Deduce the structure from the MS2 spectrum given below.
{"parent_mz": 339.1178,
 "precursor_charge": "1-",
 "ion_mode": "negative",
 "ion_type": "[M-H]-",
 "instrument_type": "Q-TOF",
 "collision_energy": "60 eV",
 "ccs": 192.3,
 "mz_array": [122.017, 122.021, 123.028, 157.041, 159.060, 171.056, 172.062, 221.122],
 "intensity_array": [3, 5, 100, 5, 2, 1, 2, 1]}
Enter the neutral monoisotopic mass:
340.1245
Identify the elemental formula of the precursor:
C19H19N2O2S-
Composition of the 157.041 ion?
C9H5N2O-
Seeing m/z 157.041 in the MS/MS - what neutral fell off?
C10H14OS
Deduce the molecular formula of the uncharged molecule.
C19H20N2O2S
Double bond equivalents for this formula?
11
Give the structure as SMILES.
CC(=O)N1CCc2cc(NC(=O)CSc3ccc(C)cc3)ccc21
